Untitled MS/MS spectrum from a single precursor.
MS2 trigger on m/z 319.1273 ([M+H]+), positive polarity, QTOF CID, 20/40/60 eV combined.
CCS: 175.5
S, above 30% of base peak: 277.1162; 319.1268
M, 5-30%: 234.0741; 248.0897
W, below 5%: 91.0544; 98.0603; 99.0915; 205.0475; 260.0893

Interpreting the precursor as [M+H]+ gives M = 319.1273 - 1.0073, i.e. 318.1200 Da.
With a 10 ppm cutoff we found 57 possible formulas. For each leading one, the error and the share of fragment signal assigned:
C14H17F3N2O3 +2.8 ppm, 100%
C12H14N8O3 +3.6 ppm, 100%
C10H16F2N8S +4.3 ppm, 100%
C16H18N2O5 -4.9 ppm, 100%
Fragment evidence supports C14H17F3N2O3 and C12H14N8O3 equally; accepted formula C14H17F3N2O3 at +2.8 ppm with RDBE 6.
Assign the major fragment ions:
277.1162 C12H16F3N2O2+, loss of C2H2O
248.0897 C11H13F3NO2+, loss of C3H5NO
234.0741 C10H11F3NO2+, loss of C4H7NO
205.0475 C9H8F3O2+, loss of C5H10N2O
98.0603 C5H8NO+, loss of C9H10F3NO2
91.0544 C7H7+, loss of C7H11F3N2O3
Solution: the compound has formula C14H17F3N2O3 and SMILES O=C1CCN(CCOc2ccc(OC(F)(F)F)cc2)CCN1.
